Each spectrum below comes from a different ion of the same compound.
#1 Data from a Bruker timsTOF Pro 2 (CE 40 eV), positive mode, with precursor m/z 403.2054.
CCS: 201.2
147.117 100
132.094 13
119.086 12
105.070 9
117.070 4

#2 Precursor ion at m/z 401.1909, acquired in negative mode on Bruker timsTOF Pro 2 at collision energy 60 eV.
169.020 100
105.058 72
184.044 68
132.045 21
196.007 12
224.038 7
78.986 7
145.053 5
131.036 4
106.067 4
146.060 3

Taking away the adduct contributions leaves 402.1981 from 403.2054 as [M+H]+; 402.1982 from 401.1909 as [M-H]-.
Q: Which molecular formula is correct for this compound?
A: C22H30N2O3S
Q: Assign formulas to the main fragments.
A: from the [M-H]- precursor, 196.007 C8H6NO3S-, 184.044 C8H10NO2S-, 169.020 C7H7NO2S-, 132.045 C8H6NO-, 105.058 C7H7N-
Q: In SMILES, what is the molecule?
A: Cc1ccc(S(C)(=O)=O)cc1NC(=O)CN(C)Cc1ccc(C(C)(C)C)cc1
